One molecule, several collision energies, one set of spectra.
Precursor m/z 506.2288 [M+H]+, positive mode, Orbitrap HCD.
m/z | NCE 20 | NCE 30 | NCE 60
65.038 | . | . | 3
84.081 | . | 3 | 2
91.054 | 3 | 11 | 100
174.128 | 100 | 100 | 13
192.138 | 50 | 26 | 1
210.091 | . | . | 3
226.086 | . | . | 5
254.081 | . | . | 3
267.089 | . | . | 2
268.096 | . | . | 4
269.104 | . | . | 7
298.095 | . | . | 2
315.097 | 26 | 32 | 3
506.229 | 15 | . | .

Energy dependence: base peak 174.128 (C12H16N+) at low CE -> 91.054 (C7H7+) at high CE.
{"formula": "C28H31N3O6", "smiles": "COC(=O)C1=C(C)NC(C)=C(C(=O)OC2CCCN(Cc3ccccc3)C2)C1c1cccc([N+](=O)[O-])c1", "name": "Benidipine"}
